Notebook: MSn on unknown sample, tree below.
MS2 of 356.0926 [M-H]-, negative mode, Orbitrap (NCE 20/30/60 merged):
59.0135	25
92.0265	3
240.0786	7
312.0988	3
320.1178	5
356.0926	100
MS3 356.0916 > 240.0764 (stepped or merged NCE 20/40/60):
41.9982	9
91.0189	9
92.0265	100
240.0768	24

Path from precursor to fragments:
C16H20Cl2N3O2- -(C3H10Cl2)-> C13H10N3O2-
- Based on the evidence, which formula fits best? C16H21Cl2N3O2
- Candidate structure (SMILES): Cn1c(CCCC(=O)O)nc2cc(N(CCCl)CCCl)ccc21
- Identify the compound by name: Bendamustine
